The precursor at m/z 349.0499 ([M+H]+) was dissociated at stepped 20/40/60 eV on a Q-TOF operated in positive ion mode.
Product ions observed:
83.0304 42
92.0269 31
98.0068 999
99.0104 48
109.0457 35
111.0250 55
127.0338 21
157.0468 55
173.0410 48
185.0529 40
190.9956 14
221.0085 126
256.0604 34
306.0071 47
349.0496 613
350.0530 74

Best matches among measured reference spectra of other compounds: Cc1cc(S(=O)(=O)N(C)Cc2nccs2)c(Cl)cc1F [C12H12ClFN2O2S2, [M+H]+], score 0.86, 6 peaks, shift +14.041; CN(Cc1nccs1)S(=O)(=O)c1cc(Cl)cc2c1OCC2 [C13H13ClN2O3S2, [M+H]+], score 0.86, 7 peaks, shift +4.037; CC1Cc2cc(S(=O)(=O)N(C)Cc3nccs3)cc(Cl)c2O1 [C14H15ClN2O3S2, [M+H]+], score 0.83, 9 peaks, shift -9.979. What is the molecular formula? C13H14F2N2O3S2. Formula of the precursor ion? C13H15F2N2O3S2+. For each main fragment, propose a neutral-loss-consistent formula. 83.0304 C2H5F2O+. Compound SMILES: FC(F)COc1ccc(S(=O)(=O)N(C)Cc2nccs2)cc1.
